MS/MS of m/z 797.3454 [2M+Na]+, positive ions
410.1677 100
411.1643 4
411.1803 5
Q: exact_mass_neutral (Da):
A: 387.1770
Q: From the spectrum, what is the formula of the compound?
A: C18H24F3N3O3
Q: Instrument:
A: Bruker timsTOF Pro 2
Q: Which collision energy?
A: 60 eV
Q: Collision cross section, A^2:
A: 275.1
